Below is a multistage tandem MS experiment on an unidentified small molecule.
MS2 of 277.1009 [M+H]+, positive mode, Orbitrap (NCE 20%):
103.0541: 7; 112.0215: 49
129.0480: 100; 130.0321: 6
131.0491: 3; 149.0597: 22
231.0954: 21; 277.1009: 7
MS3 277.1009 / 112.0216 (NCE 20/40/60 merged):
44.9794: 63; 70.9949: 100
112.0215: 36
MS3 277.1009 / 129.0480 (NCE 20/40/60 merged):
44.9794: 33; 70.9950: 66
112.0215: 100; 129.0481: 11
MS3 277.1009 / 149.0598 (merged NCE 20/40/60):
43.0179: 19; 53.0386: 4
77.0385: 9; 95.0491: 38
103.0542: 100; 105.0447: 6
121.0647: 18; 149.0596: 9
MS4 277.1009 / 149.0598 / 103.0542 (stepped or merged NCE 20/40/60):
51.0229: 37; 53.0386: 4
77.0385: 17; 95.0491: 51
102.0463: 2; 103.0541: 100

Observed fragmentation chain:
C14H17N2O2S+, minus C9H11NO2 gives C5H6NS+
C14H17N2O2S+, minus C9H8O2 gives C5H9N2S+
C14H17N2O2S+, minus C5H8N2S gives C9H9O2+, minus CH2O2 gives C8H7+
What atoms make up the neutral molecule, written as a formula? C14H16N2O2S. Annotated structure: Cc1nc(CNC(C)(C(=O)O)c2ccccc2)cs1.
